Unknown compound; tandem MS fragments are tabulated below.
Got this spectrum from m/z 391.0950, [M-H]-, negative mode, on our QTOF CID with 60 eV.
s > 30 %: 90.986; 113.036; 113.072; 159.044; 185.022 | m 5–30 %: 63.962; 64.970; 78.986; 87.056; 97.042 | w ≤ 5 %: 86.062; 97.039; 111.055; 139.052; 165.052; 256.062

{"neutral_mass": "392.1018", "precursor_ion": "C16H18F3N2O4S-", "fragments": "185.022 C9H4F3O-, 113.072 C5H9N2O-, 90.986 C2H3O2S-", "formula": "C16H19F3N2O4S", "rdbe": "7", "groups": "amide, sulfone, benzene ring, trifluoromethyl", "smiles": "CC(NC(=O)Cc1ccc(C(F)(F)F)cc1)C(=O)N1CCS(=O)(=O)CC1"}
